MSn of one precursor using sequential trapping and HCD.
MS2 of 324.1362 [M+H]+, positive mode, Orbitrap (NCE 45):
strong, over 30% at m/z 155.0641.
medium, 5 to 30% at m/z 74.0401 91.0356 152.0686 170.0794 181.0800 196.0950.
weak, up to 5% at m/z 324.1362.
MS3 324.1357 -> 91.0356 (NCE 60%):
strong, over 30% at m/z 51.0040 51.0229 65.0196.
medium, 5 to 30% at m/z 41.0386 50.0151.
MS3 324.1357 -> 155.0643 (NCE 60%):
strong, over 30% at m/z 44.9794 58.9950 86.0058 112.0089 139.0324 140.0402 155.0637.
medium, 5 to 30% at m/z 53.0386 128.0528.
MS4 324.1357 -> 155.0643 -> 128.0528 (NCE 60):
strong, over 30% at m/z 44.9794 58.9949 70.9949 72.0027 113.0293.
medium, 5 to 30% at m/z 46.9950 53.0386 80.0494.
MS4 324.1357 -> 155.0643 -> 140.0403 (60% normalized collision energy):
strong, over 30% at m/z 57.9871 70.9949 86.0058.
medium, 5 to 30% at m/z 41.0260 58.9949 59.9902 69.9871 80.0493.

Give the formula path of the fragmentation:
C13H21F3N3OS+ -(C9H16FN3OS)-> C4H5F2+
C13H21F3N3OS+ -(C6H10F3NO)-> C7H11N2S+ -(CHN)-> C6H10NS+
C13H21F3N3OS+ -(C6H10F3NO)-> C7H11N2S+ -(CH3)-> C6H8N2S+
- What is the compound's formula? C13H20F3N3OS
- What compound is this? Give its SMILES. C1CN(CC(C)(O)C(F)(F)F)CCN1c1ncc(CC)s1
